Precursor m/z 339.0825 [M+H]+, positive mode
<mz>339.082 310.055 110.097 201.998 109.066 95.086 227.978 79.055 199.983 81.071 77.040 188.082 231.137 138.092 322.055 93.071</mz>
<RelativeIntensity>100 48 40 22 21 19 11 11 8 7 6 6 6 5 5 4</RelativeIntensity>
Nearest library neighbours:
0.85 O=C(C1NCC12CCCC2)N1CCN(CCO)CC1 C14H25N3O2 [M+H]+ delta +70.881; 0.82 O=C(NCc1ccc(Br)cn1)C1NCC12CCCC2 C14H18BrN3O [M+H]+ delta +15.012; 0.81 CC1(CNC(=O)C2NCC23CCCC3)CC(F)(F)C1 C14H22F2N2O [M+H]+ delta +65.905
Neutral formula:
C14H19BrN4O
Which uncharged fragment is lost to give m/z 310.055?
CH3N
What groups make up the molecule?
amide; secondary amine; pyrazole; aryl bromide
Any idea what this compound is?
1-{3-bromo-4H,5H,6H,7H-pyrazolo[1,5-a]pyrazine-5-carbonyl}-2-azaspiro[3.4]octane
SMILES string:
O=C(C1NCC12CCCC2)N1CCn2ncc(Br)c2C1
Which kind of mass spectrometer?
Bruker timsTOF Pro 2
CE:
stepped 20/40/60 eV
Collision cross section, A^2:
168.4
